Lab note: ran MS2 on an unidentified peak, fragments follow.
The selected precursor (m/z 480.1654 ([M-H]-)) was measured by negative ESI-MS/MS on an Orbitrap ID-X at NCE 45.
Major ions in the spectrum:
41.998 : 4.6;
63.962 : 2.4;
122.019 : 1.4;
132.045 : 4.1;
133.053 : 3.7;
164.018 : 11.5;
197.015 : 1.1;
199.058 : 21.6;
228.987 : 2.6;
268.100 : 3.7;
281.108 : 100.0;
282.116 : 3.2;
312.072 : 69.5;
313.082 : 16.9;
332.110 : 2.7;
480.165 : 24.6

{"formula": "C27H31NO3S2", "smiles": "CCCCCCS(=O)(=O)NC(=O)c1ccc(CSCc2ccc(-c3ccccc3)cc2)cc1"}
